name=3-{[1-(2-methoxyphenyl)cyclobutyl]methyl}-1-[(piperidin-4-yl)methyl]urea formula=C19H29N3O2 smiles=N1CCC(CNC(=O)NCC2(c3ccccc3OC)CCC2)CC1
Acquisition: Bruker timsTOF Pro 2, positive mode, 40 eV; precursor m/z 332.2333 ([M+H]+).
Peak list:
121.065 <100> 141.103 <72>
98.097 <43> 175.112 <28>
91.055 <15> 93.070 <5>
